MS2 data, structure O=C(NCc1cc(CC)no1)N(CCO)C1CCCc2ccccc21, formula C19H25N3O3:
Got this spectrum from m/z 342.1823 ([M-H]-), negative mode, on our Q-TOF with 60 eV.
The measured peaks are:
68.9978 | 17 "C3HO2-";
96.0089 | 100 "C4H2NO2-";
117.0450 | 6;
117.0715 | 2 "C9H9-";
142.0646 | 3 "C10H8N-";
156.0818 | 4 "C11H10N-";
168.0793 | 3 "C7H10N3O2-"
Ion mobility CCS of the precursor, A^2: 189.7
